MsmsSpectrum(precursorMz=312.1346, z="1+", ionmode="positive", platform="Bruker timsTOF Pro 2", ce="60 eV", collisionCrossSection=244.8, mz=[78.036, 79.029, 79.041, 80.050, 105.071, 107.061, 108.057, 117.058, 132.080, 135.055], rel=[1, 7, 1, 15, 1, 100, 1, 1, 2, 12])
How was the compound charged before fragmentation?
[M+H]+
Which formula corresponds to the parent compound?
C17H17N3O3
2D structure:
C(=O)(CCc1ccncn1)N1CCc2ccccc2C1C(=O)O
